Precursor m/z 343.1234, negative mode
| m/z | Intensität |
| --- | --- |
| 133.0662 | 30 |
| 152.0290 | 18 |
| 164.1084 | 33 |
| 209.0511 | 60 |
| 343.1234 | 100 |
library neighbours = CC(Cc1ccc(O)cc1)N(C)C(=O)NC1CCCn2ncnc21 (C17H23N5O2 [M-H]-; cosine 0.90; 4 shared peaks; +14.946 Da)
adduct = [M-H]-
candidate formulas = C17H20N4O2S (-0.1 ppm), C15H22FN2O4P (+1.6 ppm), C12H23F3N4S2 (-2.8 ppm), C14H26F2O3S2 (+4.5 ppm), C10H25N4O5PS (+6.8 ppm); 68 CHNOPSFCl formulas within 10 ppm
formula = C17H20N4O2S
fragments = 209.0511 C8H9N4OS-, 164.1084 C10H14NO-, 152.0290 C6H6N3S-, 133.0662 C9H9O-
smiles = CC(Cc1ccc(O)cc1)N(C)C(=O)NCc1cn2ccsc2n1
instrument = Bruker timsTOF Pro 2
collision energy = 20 eV
ccs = 180.3
